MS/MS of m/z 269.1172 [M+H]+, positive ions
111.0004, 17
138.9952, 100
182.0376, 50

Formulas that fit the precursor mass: C12H17ClN4O (+3.1 ppm), C11H22Cl2N2O (-3.7 ppm), C8H21N4O2PS (-8.8 ppm); 26 CHNOPSFCl formulas within 10 ppm
Deduce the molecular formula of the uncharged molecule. C12H17ClN4O
Structural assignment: Clc1ccc(C(=O)NCCN=C(N)NCC)cc1
MS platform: Bruker timsTOF Pro 2
CE: 40 eV
Collision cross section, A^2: 166.3
